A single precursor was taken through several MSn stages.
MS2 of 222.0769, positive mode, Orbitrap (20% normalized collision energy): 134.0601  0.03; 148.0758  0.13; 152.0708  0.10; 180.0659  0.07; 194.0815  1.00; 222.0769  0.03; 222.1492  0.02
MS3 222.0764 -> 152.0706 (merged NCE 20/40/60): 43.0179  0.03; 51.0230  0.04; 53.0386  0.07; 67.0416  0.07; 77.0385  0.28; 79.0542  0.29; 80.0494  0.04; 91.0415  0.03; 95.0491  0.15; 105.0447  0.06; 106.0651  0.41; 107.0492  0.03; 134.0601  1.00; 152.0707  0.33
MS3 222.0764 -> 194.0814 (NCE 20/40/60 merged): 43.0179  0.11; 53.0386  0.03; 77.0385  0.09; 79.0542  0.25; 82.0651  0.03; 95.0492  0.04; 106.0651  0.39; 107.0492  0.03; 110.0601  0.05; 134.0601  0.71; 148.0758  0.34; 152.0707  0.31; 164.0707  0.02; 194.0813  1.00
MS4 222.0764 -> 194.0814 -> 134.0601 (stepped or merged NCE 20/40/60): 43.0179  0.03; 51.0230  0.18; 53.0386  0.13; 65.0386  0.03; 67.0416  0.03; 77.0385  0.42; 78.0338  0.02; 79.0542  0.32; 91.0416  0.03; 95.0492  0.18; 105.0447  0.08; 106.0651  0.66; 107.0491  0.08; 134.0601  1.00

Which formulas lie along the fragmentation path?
C11H12NO4+ -(C3H2O2)-> C8H10NO2+
C11H12NO4+ -(CO)-> C10H12NO3+ -(C2H4O2)-> C8H8NO+
1. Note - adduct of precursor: [M+H-H2O]+
2. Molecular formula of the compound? C11H13NO5
3. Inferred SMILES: CC(=O)c1[nH]cc(CCC(=O)O)c1CC(=O)O
